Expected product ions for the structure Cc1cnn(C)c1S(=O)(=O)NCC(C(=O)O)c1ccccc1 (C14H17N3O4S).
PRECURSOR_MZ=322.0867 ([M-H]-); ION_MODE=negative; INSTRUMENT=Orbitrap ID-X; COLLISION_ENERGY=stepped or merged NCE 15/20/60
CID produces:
moderate (5-30%): 79.9807
intense (>30%): 77.9650 / 174.0339
